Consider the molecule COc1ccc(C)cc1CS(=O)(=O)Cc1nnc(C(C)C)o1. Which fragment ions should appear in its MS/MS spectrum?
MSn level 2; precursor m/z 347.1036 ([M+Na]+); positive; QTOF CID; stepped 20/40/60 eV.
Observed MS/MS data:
| m/z | rel. int. | ion |
|---|---|---|
| 77.0385 | 164 | C6H5+ |
| 79.0543 | 173 | C6H7+ |
| 91.0541 | 42 | C7H7+ |
| 103.0547 | 128 | C8H7+ |
| 105.0703 | 774 | C8H9+ |
| 107.0853 | 57 | C8H11+ |
| 119.0495 | 45 | C8H7O+ |
| 135.0808 | 999 | C9H11O+ |
| 148.0616 | 24 |  |
| 243.1236 | 44 |  |
| 283.1418 | 141 |  |
| 347.1034 | 252 | C15H20N2NaO4S+ |
